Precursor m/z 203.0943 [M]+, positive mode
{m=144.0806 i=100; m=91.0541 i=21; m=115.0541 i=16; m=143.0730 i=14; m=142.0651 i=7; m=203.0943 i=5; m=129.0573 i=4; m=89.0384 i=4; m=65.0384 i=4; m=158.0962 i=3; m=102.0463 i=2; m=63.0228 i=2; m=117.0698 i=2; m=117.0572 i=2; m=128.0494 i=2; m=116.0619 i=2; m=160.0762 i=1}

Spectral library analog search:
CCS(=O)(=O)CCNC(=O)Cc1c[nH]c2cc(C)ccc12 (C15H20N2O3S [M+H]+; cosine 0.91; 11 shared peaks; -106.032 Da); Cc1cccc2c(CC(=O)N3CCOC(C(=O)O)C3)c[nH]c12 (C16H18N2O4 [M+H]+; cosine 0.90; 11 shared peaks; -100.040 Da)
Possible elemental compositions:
C12H13NO2 (+1.1 ppm), C5H13N7S (-2.3 ppm), C9H14FNO3 (-4.5 ppm)
Candidate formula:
C12H13NO2
Major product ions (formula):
144.0806 C10H10N+, 143.0730 C10H9N+, 142.0651 C10H8N+, 129.0573 C9H7N+, 115.0541 C9H7+
Notes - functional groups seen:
carboxylic acid; benzene ring; indole
Q: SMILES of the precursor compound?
Cc1ccc2c(CCC(=O)O)c[nH]c2c1
Which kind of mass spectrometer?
Orbitrap ID-X, MSn scans merged into one pseudo-MS2
Energy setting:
NCE 20/30/40/60 merged
